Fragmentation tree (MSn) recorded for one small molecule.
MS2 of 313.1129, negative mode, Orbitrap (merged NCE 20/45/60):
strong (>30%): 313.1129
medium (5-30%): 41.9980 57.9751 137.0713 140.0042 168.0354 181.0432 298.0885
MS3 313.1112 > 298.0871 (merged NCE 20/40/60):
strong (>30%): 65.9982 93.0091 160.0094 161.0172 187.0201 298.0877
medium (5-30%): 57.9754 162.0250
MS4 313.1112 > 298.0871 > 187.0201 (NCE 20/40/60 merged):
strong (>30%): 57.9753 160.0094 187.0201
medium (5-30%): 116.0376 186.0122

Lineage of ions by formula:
C16H17N4OS- -(CH3)-> C15H14N4OS-
{"adduct": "[M-H]-", "formula": "C16H18N4OS", "smiles": "CCCc1cc(=O)nc(SCc2nc3ccccc3n2C)[nH]1"}
